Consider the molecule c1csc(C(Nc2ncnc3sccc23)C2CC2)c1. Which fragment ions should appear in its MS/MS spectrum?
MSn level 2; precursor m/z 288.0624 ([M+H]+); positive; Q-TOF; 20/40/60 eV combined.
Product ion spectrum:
HIGH (30-100%):
97.0110 [C5H5S+]	137.0425 [C8H9S+]
MID (5-30%):
77.0384	91.0546	103.0545	135.0266 [C8H7S+]	139.0384	152.0280 [C6H6N3S+]	288.0631 [C14H14N3S2+]
LOW (0-5%):
93.0701	99.0067	109.0107 [C6H5S+]	122.0188 [C7H6S+]	136.0095 [C6H4N2S+]	164.0280 [C7H6N3S+]	165.0351 [C7H7N3S+]
